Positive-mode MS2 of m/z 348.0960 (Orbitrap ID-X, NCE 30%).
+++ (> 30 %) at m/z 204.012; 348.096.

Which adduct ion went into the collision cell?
[M+Na]+
Assigned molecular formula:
C17H15N3O4
